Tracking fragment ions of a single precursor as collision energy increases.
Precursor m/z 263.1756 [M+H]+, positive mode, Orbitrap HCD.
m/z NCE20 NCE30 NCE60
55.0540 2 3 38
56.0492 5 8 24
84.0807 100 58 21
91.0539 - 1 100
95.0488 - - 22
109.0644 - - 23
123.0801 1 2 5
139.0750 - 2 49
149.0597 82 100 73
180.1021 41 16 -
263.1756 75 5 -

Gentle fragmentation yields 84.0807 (C5H10N+) as the main ion, while stronger fragmentation makes 91.0539 (C7H7+) the main ion.
fragments	180.1021 C10H14NO2+; 149.0597 C9H9O2+; 109.0644 C7H9O+; 95.0488 C6H7O+; 91.0539 C7H7+; 84.0807 C5H10N+; 56.0492 C3H6N+; 55.0540 C4H7+
formula	C15H22N2O2
smiles	COc1cc(C(=O)N(C)C2CCNCC2)ccc1C
